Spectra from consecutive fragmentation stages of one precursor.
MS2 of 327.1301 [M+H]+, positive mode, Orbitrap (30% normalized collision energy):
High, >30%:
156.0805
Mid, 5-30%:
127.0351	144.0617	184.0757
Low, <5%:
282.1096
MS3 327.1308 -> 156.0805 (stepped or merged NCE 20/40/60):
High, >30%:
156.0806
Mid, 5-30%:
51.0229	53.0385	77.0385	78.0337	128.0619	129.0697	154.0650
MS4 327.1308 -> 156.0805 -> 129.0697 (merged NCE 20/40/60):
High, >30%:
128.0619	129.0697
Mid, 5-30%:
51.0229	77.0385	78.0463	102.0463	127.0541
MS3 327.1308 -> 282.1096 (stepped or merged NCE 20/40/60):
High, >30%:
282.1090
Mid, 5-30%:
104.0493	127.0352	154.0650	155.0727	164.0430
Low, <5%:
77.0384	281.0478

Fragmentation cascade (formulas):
C19H17F2N2O+ -(C8H7F2NO)-> C11H10N+ -(CHN)-> C10H9+
C19H17F2N2O+ -(CH3NO)-> C18H14F2N+
1. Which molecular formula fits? C19H16F2N2O
2. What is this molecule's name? N-[(2,5-DIFLUOROPHENYL)METHYL]-2-(1-PHENYL-1H-PYRROL-2-YL)ACETAMIDE
3. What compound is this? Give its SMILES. O=C(Cc1cccn1-c1ccccc1)NCc1cc(F)ccc1F
